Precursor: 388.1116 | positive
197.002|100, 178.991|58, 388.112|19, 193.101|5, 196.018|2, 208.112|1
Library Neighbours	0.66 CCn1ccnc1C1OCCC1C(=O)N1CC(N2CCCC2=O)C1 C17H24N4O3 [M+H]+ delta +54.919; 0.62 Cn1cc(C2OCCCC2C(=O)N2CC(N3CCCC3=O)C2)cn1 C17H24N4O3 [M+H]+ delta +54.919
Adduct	[M+H]+
Neutral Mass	387.1041
Candidate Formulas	C22H17N3O2S (+0.5 ppm), C21H19ClFNO3 (+1.5 ppm), C14H27ClNO5PS (+1.8 ppm), C17H12F3N7O (-3.1 ppm), C13H23ClFN3O5S (+3.2 ppm); 74 CHNOPSFCl formulas within 5 ppm
Formula	C22H17N3O2S
Smiles	O=C(c1cnc2sccn2c1=O)N1Cc2ccccc2C(c2ccccc2)C1
Instrument	Orbitrap ID-X
Collision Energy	NCE 20
